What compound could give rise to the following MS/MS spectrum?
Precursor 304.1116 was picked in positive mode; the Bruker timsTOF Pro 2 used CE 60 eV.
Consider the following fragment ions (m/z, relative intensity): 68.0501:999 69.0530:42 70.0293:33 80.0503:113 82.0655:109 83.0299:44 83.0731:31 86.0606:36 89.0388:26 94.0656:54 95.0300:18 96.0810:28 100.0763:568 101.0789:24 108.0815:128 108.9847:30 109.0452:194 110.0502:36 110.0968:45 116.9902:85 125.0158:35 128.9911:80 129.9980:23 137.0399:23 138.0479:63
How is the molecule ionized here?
[M+H]+
Anyone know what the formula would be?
C14H19ClFNO3
Give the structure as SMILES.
COC1CC(CO)N(CCOc2ccc(F)cc2Cl)C1
